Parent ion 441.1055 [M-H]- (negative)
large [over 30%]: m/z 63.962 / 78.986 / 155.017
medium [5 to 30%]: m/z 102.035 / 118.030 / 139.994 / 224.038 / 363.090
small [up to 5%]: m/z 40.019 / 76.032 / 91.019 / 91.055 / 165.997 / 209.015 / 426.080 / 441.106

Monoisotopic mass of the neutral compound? 442.1111. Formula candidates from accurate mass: C13H24ClFN8O2S2 (-1.9 ppm), C21H19FN4O4S (+3.8 ppm), C10H25ClF2N8O3S2 (-4.5 ppm); 157 CHNOPSFCl formulas within 5 ppm. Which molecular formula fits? C21H19FN4O4S. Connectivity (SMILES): CC1(c2ccc(S(C)(=O)=O)cc2)NC(=O)N(Cc2ccn(-c3ccccc3F)n2)C1=O. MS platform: Orbitrap ID-X, MSn scans merged into one pseudo-MS2. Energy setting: NCE 20/30/40/60 merged.
